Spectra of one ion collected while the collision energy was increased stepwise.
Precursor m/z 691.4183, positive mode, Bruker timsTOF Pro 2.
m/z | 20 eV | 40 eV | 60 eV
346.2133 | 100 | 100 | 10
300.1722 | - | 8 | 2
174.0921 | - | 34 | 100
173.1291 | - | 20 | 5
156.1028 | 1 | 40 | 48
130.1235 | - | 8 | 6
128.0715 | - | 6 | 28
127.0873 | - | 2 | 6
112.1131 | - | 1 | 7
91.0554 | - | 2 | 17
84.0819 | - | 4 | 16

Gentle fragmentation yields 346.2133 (C19H28N3O3+) as the main ion, while stronger fragmentation makes 174.0921 (C11H12NO+) the main ion.
Adduct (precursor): [2M+H]+. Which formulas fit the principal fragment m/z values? 346.2133 C19H28N3O3+; 174.0921 C11H12NO+; 173.1291 C8H17N2O2+; 156.1028 C8H14NO2+; 128.0715 C6H10NO2+; 91.0554 C7H7+; 84.0819 C5H10N+. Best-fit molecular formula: C19H27N3O3. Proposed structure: CCOC1CCN(C(=O)NC2CC(=O)N(Cc3ccccc3)C2)CC1.
